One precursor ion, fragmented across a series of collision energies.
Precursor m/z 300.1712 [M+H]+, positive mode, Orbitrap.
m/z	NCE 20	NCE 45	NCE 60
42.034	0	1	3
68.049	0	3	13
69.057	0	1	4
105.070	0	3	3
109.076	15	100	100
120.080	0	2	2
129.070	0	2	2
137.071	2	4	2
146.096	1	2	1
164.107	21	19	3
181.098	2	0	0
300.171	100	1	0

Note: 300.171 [C17H22N3O2+] is the top peak at low CE, replaced by 109.076 [C6H9N2+] once the energy is high.
{"fragments": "164.107 C10H14NO+; 109.076 C6H9N2+; 68.049 C4H6N+", "formula": "C17H21N3O2", "smiles": "Cc1n[nH]c(C)c1CC(=O)N1CCOC(c2ccccc2)C1"}
